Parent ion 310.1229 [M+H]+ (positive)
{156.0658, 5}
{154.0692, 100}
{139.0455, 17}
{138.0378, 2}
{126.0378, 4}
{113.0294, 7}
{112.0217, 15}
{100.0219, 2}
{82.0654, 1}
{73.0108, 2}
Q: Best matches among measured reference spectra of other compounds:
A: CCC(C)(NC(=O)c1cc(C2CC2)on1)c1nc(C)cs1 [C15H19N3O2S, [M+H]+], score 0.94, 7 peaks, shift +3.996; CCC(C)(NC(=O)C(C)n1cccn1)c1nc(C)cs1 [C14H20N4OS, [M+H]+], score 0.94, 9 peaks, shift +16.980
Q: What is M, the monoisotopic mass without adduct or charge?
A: 309.1147
Q: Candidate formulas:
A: C14H19N3O3S (+2.9 ppm), C12H16FN7S (-5.1 ppm), C15H12FN7 (+5.8 ppm), C14H19F4NS (-5.9 ppm), C13H22Cl2FN3 (-6.0 ppm); 37 CHNOPSFCl formulas within 10 ppm
Q: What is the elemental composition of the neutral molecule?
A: C14H19N3O3S
Q: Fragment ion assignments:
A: 154.0692 C8H12NS+; 139.0455 C7H9NS+; 126.0378 C6H8NS+
Q: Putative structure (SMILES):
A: CCOc1cc(C(=O)NC(C)(CC)c2nc(C)cs2)on1
Q: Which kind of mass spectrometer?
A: Bruker timsTOF Pro 2
Q: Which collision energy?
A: 40 eV
Q: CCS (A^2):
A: 175.3
